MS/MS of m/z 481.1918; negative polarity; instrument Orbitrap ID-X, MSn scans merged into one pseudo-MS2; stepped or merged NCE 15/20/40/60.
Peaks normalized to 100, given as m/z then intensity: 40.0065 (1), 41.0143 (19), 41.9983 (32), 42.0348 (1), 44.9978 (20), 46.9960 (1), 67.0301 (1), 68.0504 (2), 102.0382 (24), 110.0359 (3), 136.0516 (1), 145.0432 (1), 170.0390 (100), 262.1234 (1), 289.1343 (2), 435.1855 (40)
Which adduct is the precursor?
[M+HCOO]-
Write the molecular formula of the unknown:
C24H28N4O2S
Please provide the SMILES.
CC(C)c1ccc(C(=O)NC(Cc2ccccc2)c2nnc(N3CCSCC3)o2)cc1
